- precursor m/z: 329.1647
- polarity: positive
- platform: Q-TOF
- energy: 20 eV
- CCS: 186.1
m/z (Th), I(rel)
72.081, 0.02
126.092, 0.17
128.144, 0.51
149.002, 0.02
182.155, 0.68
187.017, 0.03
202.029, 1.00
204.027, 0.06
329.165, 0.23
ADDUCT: [M+H]+
FORMULA: C14H24N4O3S
FRAGMENTS: 187.017 C6H7N2O3S+, 182.155 C11H20NO+, 128.144 C8H18N+, 126.092 C7H12NO+
GROUPS: amide, sulfonamide, pyrazole
SMILES: CC(C)CCN(C(=O)CCn1cc(S(N)(=O)=O)cn1)C1CC1
